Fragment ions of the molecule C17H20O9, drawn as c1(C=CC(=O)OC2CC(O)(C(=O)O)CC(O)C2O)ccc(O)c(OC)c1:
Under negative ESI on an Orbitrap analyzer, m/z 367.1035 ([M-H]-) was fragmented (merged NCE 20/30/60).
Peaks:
[89.039,3] [C7H5-]  [93.034,3] [C6H5O-]  [111.045,2] [C6H7O2-]  [117.034,10] [C8H5O-]  [134.037,82] [C8H6O2-]  [149.060,6] [C9H9O2-]  [155.035,3] [C7H7O4-]  [173.045,5] [C7H9O5-]  [191.056,5] [C7H11O6-]  [193.050,100] [C10H9O4-]  [367.101,8] [C17H19O9-]
